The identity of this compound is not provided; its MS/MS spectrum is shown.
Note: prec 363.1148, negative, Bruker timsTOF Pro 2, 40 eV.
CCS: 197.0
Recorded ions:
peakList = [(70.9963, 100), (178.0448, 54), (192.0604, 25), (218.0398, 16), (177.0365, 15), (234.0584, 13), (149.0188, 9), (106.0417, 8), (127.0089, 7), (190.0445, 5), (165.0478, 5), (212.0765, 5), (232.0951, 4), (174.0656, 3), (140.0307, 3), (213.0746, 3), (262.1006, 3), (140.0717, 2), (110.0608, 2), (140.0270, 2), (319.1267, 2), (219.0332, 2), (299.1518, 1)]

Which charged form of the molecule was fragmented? [M-H]-
Q: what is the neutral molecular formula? C16H20N4O4S
Can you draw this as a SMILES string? Cc1nc(-c2cnn(C)c2)sc1C(=O)N(CC(=O)O)C1CCOCC1
